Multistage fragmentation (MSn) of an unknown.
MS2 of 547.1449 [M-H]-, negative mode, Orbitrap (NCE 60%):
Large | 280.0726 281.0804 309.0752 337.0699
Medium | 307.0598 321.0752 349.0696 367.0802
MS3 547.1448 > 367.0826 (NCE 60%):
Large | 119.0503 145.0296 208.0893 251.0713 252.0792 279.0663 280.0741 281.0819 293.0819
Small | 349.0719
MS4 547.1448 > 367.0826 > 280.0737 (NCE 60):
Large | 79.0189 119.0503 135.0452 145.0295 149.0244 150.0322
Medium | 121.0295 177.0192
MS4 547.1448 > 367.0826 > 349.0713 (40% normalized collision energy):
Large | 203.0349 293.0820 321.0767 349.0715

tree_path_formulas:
C26H27O13- -(C6H12O6)-> C20H15O7- -(C3H3O3)-> C17H12O4-
C26H27O13- -(C6H12O6)-> C20H15O7- -(H2O)-> C20H13O6-
Q: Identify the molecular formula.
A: C26H28O13
Q: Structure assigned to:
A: Chrysin 6-C-glucoside 8-C-arabinoside
Q: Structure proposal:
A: O=c1cc(-c2ccccc2)oc2c(C3OCC(O)C(O)C3O)c(O)c(C3OC(CO)C(O)C(O)C3O)c(O)c12
